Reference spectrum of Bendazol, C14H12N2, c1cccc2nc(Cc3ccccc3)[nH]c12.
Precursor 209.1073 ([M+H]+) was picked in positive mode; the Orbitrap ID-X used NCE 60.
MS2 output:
strong (>30%): 131.0602 91.0539
medium (5-30%): 104.0492 209.1077
weak (<5%): 65.0383 92.0492
